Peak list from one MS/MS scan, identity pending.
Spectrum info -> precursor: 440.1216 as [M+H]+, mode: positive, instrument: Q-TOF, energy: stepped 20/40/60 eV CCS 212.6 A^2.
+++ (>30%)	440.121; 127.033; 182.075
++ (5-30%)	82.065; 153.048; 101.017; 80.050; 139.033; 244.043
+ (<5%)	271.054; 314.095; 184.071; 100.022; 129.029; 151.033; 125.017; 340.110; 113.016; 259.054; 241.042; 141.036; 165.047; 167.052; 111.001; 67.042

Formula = C21H21N5O2S2
Groups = methoxy, tertiary amine, aniline nitrogen, benzene ring, piperazine, thiophene, thiazole
Smiles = COc1ccc(-c2cc3nc(CN4CCN(c5nccs5)CC4)[nH]c(=O)c3s2)cc1
Name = 6-(4-methoxyphenyl)-2-{[4-(1,3-thiazol-2-yl)piperazin-1-yl]methyl}-3H,4H-thieno[3,2-d]pyrimidin-4-one
